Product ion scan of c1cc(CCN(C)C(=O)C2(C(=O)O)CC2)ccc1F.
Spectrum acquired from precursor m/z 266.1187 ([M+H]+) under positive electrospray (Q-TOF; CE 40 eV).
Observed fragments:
Product m/z	norm. int.	Ion
77.039	110
95.013	202	C5H3O2+
97.029	38	C5H5O2+
103.055	854
113.023	145	C5H5O3+
123.061	999	C8H8F+
162.072	36	C10H9FN+
180.082	84	C10H11FNO+
